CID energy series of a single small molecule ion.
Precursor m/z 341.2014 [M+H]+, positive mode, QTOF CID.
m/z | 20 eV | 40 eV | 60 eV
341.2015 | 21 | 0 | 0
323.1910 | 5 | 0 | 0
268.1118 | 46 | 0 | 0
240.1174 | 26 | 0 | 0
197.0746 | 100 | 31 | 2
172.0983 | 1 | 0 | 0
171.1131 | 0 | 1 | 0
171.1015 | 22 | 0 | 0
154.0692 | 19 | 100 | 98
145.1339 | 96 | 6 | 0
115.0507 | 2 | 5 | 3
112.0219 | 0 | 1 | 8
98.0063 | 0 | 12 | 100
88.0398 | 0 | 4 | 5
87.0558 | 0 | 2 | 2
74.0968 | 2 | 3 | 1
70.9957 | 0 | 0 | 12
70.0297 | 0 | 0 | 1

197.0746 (C9H13N2OS+) rules the low-energy spectrum, and 98.0063 (C4H4NS+) rules the high-energy one.
FRAGMENTS	268.1118 C12H18N3O2S+; 240.1174 C11H18N3OS+; 197.0746 C9H13N2OS+; 171.1015 C7H13N3O2+; 154.0692 C8H12NS+; 145.1339 C7H17N2O+; 98.0063 C4H4NS+
FORMULA	C16H28N4O2S
SMILES	CC(C)(C)c1nc(CNC(=O)NC(C)C(=O)NC(C)CC)cs1
